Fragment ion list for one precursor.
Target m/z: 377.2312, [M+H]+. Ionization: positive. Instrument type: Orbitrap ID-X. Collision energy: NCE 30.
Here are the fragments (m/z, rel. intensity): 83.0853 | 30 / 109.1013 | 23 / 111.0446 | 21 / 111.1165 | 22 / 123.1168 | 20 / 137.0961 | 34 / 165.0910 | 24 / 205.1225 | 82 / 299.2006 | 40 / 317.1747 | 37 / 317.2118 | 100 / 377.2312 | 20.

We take [M+H]+, so the intact neutral weighs 377.2312 - 1.0073 = 376.2239 Da.
18 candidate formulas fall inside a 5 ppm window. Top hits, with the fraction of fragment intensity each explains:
C16H33N4O4P 0.0 ppm, 81%
C15H29FN6O4 +1.3 ppm, 76%
C22H32O5 -2.8 ppm, 95%
C15H32N6O3S -4.6 ppm, 76%
The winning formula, C22H32O5, shows a -2.8 ppm deviation and RDBE 7.
Given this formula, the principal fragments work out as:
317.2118 C20H29O3+, loss of acetic acid (C2H4O2)
317.1747 C19H25O4+, loss of C3H8O
299.2006 C20H27O2+, loss of C2H6O3
205.1225 C13H17O2+, loss of C9H16O3
165.0910 C10H13O2+, loss of C12H20O3
137.0961 C9H13O+, loss of C13H20O4
111.1165 C8H15+, loss of C14H18O5
109.1013 C8H13+, loss of C14H20O5
83.0853 C6H11+, loss of C16H22O5
Likely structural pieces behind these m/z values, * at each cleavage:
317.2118 *CC(=CC(=O)O)CCC1C(C)=CC(=O)C2C(C)(C)CCCC12C
299.2006 *CC(=CC(*)=O)CCC1C(C)=CC(=O)C2C(C)(C)CCCC12C
83.0853 *CCCC(*)(C)C
Output: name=16-Acetoxy-6-oxo-7,13-labdadien-15-oic acid; formula=C22H32O5; smiles=CC(=O)OCC(=CC(=O)O)CCC1C(C)=CC(=O)C2C(C)(C)CCCC12C
Stereochemistry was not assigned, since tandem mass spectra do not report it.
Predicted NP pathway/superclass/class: Terpenoids; Diterpenoids; Labdane diterpenoids
